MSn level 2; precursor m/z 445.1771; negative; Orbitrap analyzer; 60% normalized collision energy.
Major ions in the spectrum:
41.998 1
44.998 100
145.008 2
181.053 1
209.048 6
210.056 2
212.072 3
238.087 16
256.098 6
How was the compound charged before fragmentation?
[M+HCOO]-
Chemical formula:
C25H24N2O3
Any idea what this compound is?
10-ETHYL-11-OXO-N-(2-PHENYLPROPYL)-10,11-DIHYDRODIBENZO[B,F][1,4]OXAZEPINE-8-CARBOXAMIDE
Structural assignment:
CCN1C(=O)c2ccccc2Oc2ccc(C(=O)NCC(C)c3ccccc3)cc21
